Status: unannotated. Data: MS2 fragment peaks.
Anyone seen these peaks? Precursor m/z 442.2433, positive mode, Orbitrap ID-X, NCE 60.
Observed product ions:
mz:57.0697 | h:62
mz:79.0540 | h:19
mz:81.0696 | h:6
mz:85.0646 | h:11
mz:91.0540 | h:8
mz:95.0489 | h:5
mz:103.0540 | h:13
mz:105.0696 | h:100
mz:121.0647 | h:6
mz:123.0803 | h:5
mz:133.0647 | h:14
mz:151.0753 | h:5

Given [M+NH4]+, one obtains M = 442.2433 - 18.0338 = 424.2095 Da.
How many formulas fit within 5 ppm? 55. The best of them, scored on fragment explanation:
C16H25FN10O3 -0.1 ppm, 100%
C22H32O8 -0.6 ppm, 100%
C19H24N10O2 +2.6 ppm, 100%
C23H36O3S2 -2.6 ppm, 100%
Fragment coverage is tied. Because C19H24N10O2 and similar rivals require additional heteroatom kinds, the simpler C22H32O8 is chosen (-0.6 ppm; RDBE 7).
Interpreting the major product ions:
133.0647 C9H9O+, loss of C13H27NO7
121.0647 C8H9O+, loss of C14H27NO7
105.0696 C8H9+, loss of C14H27NO8
103.0540 C8H7+, loss of C14H29NO8
91.0540 C7H7+, loss of C15H29NO8
85.0646 C5H9O+, loss of C17H27NO7
81.0696 C6H9+, loss of C16H27NO8
79.0540 C6H7+, loss of C16H29NO8
57.0697 C4H9+, loss of C18H27NO8; butyl cation
Identify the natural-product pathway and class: Terpenoids; Monoterpenoids
Typical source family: Caprifoliaceae
Assigned: Didrovaltrate / C22H32O8 / CC(=O)OC1CC2C(COC(=O)CC(C)C)=COC(OC(=O)CC(C)C)C2C12CO2
Because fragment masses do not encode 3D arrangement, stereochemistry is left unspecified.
